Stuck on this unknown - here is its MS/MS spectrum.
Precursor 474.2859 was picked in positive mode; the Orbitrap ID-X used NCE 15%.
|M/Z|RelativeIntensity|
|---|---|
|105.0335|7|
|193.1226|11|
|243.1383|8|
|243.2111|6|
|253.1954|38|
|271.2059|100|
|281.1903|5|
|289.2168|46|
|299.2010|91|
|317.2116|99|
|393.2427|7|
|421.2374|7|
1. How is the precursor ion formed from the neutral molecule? [M+NH4]+
2. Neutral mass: 456.2512
3. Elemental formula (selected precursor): C27H40NO6+
4. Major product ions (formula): 421.2374 C27H33O4+; 317.2116 C20H29O3+; 299.2010 C20H27O2+; 289.2168 C19H29O2+; 271.2059 C19H27O+; 253.1954 C19H25+; 243.1383 C16H19O2+; 193.1226 C12H17O2+
5. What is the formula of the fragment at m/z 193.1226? C12H17O2+
6. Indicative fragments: 105.0335 = benzoyl
7. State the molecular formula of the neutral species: C27H36O6
8. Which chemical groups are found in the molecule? carboxylic acid, ester, alcohol, benzene ring
9. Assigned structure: C=C1C(O)C(OC(=O)c2ccccc2)C2C(C)(C(=O)O)CCCC2(C)C1CCC(C)=CCO
